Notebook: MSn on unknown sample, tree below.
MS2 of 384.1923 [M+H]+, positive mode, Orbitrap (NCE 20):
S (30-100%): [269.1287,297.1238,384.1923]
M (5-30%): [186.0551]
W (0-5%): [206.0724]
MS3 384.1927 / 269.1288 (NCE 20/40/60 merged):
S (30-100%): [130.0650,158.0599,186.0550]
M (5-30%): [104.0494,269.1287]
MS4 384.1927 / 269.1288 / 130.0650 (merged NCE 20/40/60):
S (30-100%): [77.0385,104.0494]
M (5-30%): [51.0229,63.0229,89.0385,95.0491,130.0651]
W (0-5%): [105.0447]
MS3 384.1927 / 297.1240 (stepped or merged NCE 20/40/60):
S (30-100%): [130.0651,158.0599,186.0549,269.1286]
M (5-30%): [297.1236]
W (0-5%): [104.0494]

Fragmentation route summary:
C21H26N3O4+, minus C5H9NO2 gives C16H17N2O2+, minus C7H9NO2 gives C9H8N+
C21H26N3O4+, minus C4H9NO gives C17H17N2O3+
Formula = C21H25N3O4
Smiles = Cc1nc(-c2ccccc2)oc1C(=O)N1CCCCC1C(=O)N1CCOCC1
